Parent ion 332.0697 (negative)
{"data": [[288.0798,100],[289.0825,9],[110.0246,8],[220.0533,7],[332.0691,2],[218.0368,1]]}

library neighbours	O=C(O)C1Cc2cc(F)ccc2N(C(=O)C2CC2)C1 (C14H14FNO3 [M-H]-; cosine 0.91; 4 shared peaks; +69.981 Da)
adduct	[M-H]-
formula	C17H16ClNO4
precursor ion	C17H15ClNO4-
fragments	288.0798 C16H15ClNO2-, 220.0533 C12H11ClNO-, 110.0246 C5H4NO2-
groups	carboxylic acid, amide, benzene ring, pyrrolidine, furan, aryl chloride
smiles	O=C(O)c1ccc(C(=O)N2CCCC2Cc2ccccc2Cl)o1
instrument	Bruker timsTOF Pro 2
collision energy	20 eV
ccs	176.6
